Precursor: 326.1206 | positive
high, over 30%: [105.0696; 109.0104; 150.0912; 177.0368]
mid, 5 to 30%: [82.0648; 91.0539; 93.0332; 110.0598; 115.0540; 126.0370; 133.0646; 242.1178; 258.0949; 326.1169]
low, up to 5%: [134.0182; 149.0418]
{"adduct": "[M+H]+", "candidate_formulas": "C11H15N7O5 (-0.4 ppm), C19H19NO2S (-1.0 ppm), C17H13F2N5 (-1.8 ppm), C7H19F3N5O4P (+2.0 ppm), C14H22F3NS2 (-3.9 ppm); 24 CHNOPSFCl formulas within 5 ppm", "formula": "C19H19NO2S", "fragments": "177.0368 C10H9OS+, 150.0912 C9H12NO+, 126.0370 C6H8NS+, 109.0104 C6H5S+, 105.0696 C8H9+", "smiles": "O=C(CCc1ccccc1)NCC(c1ccco1)c1cccs1", "name": "N-[2-(furan-2-yl)-2-(thiophen-2-yl)ethyl]-3-phenylpropanamide", "instrument": "Orbitrap ID-X", "collision_energy": "merged NCE 15/20/60"}
